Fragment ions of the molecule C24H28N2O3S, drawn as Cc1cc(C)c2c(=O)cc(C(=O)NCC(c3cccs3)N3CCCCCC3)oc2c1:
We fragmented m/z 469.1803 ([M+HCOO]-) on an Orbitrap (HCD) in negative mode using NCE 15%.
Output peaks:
Large [30-100%]: [423.1729 [C24H27N2O3S-]]
Medium [5-30%]: [44.9975	173.0594]
